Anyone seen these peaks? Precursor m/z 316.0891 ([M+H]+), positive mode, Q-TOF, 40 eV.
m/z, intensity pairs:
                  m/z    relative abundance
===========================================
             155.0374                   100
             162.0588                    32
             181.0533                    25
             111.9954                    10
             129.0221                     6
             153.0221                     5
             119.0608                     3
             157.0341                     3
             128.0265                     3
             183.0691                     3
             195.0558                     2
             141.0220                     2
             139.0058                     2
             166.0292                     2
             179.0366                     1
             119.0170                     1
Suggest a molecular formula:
C13H18ClN3O2S
Predicted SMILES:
O=S1(=O)CCC(N2CCN(c3ccc(Cl)cn3)CC2)C1
Proper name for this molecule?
3-[4-(5-chloropyridin-2-yl)piperazin-1-yl]-1lambda6-thiolane-1,1-dione
